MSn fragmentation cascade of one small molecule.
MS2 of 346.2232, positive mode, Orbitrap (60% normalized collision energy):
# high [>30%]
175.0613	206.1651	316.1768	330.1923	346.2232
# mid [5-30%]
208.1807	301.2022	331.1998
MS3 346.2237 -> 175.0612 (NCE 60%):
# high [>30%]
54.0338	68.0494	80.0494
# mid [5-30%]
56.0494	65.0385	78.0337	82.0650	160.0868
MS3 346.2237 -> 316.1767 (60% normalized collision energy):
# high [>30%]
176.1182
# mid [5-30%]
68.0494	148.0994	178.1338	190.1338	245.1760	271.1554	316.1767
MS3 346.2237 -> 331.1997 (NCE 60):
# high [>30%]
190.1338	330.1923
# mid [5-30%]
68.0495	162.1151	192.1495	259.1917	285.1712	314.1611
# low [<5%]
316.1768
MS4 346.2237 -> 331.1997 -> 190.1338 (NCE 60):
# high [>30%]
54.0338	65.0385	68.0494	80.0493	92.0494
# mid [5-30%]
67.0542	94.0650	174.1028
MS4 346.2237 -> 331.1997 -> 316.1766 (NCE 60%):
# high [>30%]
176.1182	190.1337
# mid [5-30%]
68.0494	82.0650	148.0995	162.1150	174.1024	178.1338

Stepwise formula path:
C18H28N5O2+ -(C2H6)-> C16H22N5O2+
C18H28N5O2+ -(CH3)-> C17H25N5O2+ -(C6H9N2O2)-> C11H16N3+
C18H28N5O2+ -(CH3)-> C17H25N5O2+ -(CH3)-> C16H22N5O2+
Which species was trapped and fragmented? [M+H]+. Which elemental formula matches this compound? C18H27N5O2. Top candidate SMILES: CC(C)c1nc(N2CCCC3(C2)NC(=O)NC3=O)cc(C(C)(C)C)n1.
